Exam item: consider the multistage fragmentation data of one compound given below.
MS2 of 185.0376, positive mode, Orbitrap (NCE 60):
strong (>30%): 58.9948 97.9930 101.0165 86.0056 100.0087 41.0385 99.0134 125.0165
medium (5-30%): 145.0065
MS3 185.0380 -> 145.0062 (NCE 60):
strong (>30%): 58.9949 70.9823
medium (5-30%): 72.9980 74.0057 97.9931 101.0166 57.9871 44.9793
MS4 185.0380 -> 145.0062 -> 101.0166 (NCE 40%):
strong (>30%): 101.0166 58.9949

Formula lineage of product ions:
C7H9N2O2S+ -(C3H4)-> C4H5N2O2S+ -(CO2)-> C3H5N2S+
Q: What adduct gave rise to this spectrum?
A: [M+H]+
Q: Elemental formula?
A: C7H8N2O2S
Q: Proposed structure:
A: O=C(O)c1cnc(NC2CC2)s1
Q: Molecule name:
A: 2-(cyclopropylamino)-1,3-thiazole-5-carboxylic acid
